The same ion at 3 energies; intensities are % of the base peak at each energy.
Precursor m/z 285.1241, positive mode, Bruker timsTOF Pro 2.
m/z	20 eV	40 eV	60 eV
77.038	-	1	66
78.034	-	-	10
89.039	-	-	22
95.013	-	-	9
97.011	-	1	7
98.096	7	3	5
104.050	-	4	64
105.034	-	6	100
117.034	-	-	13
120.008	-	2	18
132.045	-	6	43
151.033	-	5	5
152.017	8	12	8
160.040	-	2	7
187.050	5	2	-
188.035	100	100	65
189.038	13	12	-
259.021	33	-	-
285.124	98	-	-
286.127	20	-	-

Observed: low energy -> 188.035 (C10H6NO3+) base peak; high energy -> 105.034 (C7H5O+) base peak.
{"adduct": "[M+H]+", "formula": "C16H16N2O3", "smiles": "O=C(c1ccc(-c2ccco2)[nH]c1=O)N1CC2CCC1C2"}
